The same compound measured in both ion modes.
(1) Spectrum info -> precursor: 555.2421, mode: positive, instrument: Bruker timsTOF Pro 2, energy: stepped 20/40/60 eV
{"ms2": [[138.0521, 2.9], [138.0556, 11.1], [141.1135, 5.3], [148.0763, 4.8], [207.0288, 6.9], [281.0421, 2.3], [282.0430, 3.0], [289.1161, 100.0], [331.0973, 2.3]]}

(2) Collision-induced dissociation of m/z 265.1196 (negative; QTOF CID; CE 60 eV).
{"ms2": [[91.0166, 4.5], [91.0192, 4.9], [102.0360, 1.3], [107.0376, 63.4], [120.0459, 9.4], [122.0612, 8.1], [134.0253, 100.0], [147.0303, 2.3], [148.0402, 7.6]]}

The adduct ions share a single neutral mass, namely 266.1264 from 555.2421 as [2M+Na]+, 266.1269 from 265.1196 as [M-H]-.
{"formula": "C13H18N2O4", "fragments": "from the [M-H]- precursor, 148.0402 C8H6NO2-; 134.0253 C7H4NO2-; 122.0612 C7H8NO-; 120.0459 C7H6NO-; 107.0376 C6H5NO-", "smiles": "CCN(CC(=O)O)CC(=O)Nc1cccc(OC)c1"}
